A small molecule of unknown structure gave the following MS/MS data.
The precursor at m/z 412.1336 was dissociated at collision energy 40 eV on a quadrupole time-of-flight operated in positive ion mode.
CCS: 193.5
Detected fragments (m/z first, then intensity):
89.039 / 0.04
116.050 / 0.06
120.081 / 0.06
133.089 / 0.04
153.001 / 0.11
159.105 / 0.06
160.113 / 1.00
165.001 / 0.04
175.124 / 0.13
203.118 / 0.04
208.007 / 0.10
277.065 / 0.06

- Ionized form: [M+H]+
- Provide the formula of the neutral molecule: C21H21N3O4S
- What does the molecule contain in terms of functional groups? lactam, sulfonamide, benzene ring
- Assigned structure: Cc1ccc(N2CCCC(NS(=O)(=O)c3ccccc3-c3ccno3)C2=O)cc1
